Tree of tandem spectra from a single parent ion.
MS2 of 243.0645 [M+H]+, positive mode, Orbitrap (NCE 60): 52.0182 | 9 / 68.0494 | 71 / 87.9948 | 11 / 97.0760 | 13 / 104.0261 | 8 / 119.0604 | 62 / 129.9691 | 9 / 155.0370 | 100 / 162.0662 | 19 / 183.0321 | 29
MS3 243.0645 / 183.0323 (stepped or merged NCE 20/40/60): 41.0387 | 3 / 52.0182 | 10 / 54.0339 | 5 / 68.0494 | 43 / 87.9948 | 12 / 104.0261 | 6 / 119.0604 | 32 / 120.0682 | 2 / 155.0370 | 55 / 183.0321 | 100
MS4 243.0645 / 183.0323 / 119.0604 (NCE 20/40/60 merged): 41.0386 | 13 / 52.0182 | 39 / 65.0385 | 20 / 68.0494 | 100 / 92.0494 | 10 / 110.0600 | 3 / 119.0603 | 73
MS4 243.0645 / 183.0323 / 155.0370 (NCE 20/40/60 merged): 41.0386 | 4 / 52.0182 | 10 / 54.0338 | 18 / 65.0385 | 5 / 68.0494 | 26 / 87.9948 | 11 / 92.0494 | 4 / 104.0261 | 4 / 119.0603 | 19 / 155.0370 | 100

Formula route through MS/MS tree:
C9H12ClN4O2+, minus CH4N2O gives C8H8ClN2O+, minus CO gives C7H8ClN2+
{"formula": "C9H11ClN4O2", "class": "Organoheterocyclic compounds > Diazines > Pyrimidines and pyrimidine derivatives", "name": "Tipiracil", "smiles": "N=C1CCCN1Cc1nc(O)nc(O)c1Cl"}
